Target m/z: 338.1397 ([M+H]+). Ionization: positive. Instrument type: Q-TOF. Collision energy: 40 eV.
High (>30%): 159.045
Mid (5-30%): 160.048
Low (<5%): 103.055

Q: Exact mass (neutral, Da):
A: 337.1314
Q: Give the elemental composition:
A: C20H19NO4
Q: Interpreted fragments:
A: 159.045 C10H7O2+; 103.055 C8H7+
Q: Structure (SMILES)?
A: Cc1c(C(=O)NCC(C)(C(=O)O)c2ccccc2)oc2ccccc12
